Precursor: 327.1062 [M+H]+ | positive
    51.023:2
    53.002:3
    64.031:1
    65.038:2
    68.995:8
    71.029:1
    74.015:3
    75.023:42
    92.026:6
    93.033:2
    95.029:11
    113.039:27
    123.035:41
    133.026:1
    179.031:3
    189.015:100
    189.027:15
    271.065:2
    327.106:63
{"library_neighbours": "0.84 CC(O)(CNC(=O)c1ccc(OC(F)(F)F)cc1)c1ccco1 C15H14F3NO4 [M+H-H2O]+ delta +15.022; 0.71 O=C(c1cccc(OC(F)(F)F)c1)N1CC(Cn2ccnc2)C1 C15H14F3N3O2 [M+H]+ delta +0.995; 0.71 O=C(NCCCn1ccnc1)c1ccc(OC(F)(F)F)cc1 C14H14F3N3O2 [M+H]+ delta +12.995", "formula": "C14H13F3N4O2", "fragments": "189.015 C8H4F3O2+, 75.023 C6H3+, 68.995 CF3+", "name": "3-METHYL-7-[4-(TRIFLUOROMETHOXY)BENZOYL]-5H,6H,7H,8H-[1,2,4]TRIAZOLO[4,3-A]PYRAZINE", "smiles": "Cc1nnc2n1CCN(C(=O)c1ccc(OC(F)(F)F)cc1)C2", "instrument": "Orbitrap ID-X, MSn scans merged into one pseudo-MS2", "collision_energy": "NCE 20/40/45/60 merged"}
